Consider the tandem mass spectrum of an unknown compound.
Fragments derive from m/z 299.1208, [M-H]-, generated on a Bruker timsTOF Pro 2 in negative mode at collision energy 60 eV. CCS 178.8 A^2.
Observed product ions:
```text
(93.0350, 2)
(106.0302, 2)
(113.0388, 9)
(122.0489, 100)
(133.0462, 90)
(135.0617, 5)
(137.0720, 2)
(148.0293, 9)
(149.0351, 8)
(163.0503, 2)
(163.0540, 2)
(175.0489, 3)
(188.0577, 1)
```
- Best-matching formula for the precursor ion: C17H16FN2O2-
- Neutral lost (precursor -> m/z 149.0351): C10H11F
- Give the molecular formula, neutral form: C17H17FN2O2
- How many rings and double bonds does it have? 10
- Functional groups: amide; benzene ring; pyridine; aryl fluoride
- Give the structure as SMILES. C(=O)(Nc1cn(C)c(=O)cc1C)C1CC1c1ccc(F)cc1
